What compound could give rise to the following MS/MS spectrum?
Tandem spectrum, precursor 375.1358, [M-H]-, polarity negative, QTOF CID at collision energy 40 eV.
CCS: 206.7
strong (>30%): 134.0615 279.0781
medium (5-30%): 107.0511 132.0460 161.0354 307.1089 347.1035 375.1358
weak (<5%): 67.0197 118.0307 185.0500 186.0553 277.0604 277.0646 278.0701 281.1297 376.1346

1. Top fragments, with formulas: 347.1035 C20H15N2O4-; 307.1089 C18H15N2O3-; 279.0781 C16H11N2O3-; 186.0553 C11H8NO2-; 161.0354 C8H5N2O2-; 134.0615 C8H8NO-; 132.0460 C8H6NO-; 107.0511 C7H7O-
2. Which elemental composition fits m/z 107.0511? C7H7O-
3. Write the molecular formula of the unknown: C22H20N2O4
4. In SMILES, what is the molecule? Cc1cccc2c1OCCC2NC(=O)c1ccc(NC(=O)c2ccco2)cc1
